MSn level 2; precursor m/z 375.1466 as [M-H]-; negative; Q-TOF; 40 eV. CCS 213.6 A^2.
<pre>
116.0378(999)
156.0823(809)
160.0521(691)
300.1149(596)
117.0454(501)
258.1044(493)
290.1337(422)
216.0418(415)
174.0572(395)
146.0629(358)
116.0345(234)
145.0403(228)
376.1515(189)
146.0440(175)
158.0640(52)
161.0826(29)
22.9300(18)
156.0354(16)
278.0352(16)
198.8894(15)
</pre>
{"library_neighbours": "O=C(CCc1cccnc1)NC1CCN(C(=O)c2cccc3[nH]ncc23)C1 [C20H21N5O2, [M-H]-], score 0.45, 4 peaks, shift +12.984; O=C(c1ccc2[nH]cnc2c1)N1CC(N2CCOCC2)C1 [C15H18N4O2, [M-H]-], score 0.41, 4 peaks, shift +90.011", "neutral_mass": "376.1535", "formula": "C21H20N4O3", "precursor_ion": "C21H19N4O3-", "smiles": "O=C1COCC(CC2CN(C(=O)c3ccc4[nH]ncc4c3)c3ccccc32)N1", "name": "5-{[1-(1H-indazole-5-carbonyl)-2,3-dihydro-1H-indol-3-yl]methyl}morpholin-3-one"}
